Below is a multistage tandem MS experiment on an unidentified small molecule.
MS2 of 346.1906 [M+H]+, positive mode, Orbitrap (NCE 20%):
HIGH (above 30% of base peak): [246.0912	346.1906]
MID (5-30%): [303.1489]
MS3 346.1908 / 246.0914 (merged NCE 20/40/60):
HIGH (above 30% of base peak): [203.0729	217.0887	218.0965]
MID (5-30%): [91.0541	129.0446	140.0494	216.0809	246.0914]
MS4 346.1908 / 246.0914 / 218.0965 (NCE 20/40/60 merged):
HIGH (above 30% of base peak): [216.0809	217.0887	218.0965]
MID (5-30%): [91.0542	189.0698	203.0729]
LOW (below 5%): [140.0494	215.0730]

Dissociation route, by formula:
C22H24N3O+, minus C5H12N2 gives C17H12NO+, minus CO gives C16H12N+
- Deduce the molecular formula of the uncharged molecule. C22H23N3O
- Connectivity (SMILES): Cc1cccc(-c2cc(C(=O)N3CCN(C)CC3)c3ccccc3n2)c1
